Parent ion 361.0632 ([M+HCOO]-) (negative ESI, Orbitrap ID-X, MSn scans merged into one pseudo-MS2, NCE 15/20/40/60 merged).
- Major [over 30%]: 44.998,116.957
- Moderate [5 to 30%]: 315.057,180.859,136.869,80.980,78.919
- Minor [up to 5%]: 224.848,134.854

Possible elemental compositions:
C11H11ClF2N6O (-0.3 ppm), C13H17ClN2O3S (+0.5 ppm), C11H22ClO4PS (-4.7 ppm); 41 CHNOPSFCl formulas within 5 ppm
Deduce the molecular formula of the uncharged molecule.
C13H17ClN2O3S
Q: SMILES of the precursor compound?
O=S(=O)(C1CC1)N1CCC(Oc2ccncc2Cl)CC1
